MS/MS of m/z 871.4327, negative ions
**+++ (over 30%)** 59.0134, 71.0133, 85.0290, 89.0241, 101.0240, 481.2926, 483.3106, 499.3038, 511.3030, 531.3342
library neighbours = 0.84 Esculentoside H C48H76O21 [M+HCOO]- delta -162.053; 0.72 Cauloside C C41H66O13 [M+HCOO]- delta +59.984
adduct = [M+HCOO]-
neutral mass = 826.4351
formula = C42H66O16
fragments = 531.3342 C31H47O7-; 483.3106 C30H43O5-; 85.0290 C4H5O2-; 71.0133 C3H3O2-; 59.0134 C2H3O2-
np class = Terpenoids > Triterpenoids > Oleanane triterpenoids
smiles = COC(=O)C1(C)CCC2(C(=O)O)CCC3(C)C(=CCC4C5(C)CC(O)C(OC6OCC(OC7OC(CO)C(O)C(O)C7O)C(O)C6O)C(C)(CO)C5CCC43C)C2C1
name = Esculentoside A
reported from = Phytolacca tetramera, Phytolacca americana, Phytolacca acinosa
instrument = Orbitrap ID-X
collision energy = 60% (normalized)
